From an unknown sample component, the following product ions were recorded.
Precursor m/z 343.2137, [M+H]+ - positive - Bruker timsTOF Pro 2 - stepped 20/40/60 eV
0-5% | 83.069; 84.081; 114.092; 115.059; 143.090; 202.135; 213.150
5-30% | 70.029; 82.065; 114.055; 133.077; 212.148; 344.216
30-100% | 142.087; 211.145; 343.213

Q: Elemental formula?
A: C19H26N4O2
Q: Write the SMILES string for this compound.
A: Cn1c(C2CCCN2CCC(=O)N2CCOCC2)nc2ccccc21
Q: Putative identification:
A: 3-[2-(1-methyl-1H-1,3-benzodiazol-2-yl)pyrrolidin-1-yl]-1-(morpholin-4-yl)propan-1-one
